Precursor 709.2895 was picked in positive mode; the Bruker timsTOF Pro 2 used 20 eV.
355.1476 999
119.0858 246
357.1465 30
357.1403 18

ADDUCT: [2M+H]+
FORMULA: C20H22N2O2S
RDBE: 11
GROUPS: benzene ring
SMILES: Cc1ccc(CS(=O)Cc2noc(Cc3ccccc3C)n2)cc1C
